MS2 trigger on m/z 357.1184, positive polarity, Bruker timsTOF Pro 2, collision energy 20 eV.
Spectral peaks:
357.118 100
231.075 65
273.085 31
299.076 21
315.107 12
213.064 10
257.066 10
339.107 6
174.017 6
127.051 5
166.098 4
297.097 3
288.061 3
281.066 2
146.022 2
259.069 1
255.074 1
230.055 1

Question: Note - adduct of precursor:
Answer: [M+H]+
Question: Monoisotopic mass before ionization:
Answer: 356.1096
Question: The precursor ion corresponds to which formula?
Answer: C15H16F3N4O3+
Question: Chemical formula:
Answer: C15H15F3N4O3
Question: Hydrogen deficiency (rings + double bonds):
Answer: 9
Question: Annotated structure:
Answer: Cc1nnc(C2CN(C(=O)c3cccc(C(F)(F)F)n3)CC(C)O2)o1
